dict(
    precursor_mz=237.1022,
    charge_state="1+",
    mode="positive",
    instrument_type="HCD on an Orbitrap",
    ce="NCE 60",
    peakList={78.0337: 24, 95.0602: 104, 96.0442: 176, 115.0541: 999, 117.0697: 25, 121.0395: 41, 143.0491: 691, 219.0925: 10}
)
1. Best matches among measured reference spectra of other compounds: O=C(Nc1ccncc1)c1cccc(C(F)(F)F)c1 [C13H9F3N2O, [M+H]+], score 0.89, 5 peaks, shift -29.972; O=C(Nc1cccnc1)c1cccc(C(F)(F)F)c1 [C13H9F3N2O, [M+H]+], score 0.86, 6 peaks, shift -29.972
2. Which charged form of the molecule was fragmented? [M+H]+
3. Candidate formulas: C15H12N2O (-0.2 ppm), C7H13F5N2O (+0.5 ppm), C7H16N4O3S (+2.6 ppm); 4 CHNOPSFCl formulas within 5 ppm
4. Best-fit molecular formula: C15H12N2O
5. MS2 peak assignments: 143.0491 C10H7O+; 115.0541 C9H7+; 95.0602 C5H7N2+
6. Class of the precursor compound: Organoheterocyclic compounds > Imidazopyridines > Imidazopyridinones
7. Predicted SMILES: N1=C2C=CC=CN2C2(Cc3ccccc3C2)C1=O
